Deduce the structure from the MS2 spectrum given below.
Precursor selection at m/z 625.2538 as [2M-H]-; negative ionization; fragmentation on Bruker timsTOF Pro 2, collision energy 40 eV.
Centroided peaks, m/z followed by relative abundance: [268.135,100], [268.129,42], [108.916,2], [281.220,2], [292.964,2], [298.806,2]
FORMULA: C18H19NO4
SMILES: c1(CCC2CCCN2C(=O)c2cc(C(=O)O)co2)ccccc1
NAME: 5-[2-(2-phenylethyl)pyrrolidine-1-carbonyl]furan-3-carboxylic acid
